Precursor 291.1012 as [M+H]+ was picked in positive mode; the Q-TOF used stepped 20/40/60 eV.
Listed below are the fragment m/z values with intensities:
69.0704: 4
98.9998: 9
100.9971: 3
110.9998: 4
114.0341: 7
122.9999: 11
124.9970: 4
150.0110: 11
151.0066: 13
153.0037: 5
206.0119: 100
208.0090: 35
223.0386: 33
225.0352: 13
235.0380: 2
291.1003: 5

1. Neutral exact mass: 290.0934
2. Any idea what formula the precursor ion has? C14H16ClN4O+
3. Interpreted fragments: 223.0386 C9H8ClN4O+, 206.0119 C9H5ClN3O+, 110.9998 C6H4Cl+
4. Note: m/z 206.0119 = C9H5ClN3O+
5. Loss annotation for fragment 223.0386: C5H8
6. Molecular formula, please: C14H15ClN4O
7. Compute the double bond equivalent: 9
8. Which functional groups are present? amide; benzene ring; aryl chloride
9. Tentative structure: CC1(NC(=O)c2cnn(-c3ccc(Cl)cc3)n2)CCC1
10. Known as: 2-(4-chlorophenyl)-N-(1-methylcyclobutyl)-2H-1,2,3-triazole-4-carboxamide
